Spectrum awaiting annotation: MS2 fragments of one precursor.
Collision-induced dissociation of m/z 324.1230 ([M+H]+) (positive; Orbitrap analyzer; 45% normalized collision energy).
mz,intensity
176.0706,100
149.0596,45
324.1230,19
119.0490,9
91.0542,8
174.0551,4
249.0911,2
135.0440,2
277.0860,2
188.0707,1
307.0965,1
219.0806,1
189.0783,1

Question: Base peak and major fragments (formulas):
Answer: 176.0706 C10H10NO2+, 174.0551 C10H8NO2+, 149.0596 C9H9O2+, 119.0490 C8H7O+, 91.0542 C7H7+
Question: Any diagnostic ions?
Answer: 91.0542 = benzyl/tropylium
Question: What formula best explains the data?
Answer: C19H17NO4
Question: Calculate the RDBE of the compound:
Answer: 12
Question: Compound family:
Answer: Alkaloids and derivatives / Protoberberine alkaloids and derivatives
Question: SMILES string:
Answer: c1cc2c(c3c1CC1c4cc5c(cc4CCN1C3)OCO5)OCO2
Question: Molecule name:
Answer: (S)-Stylopine
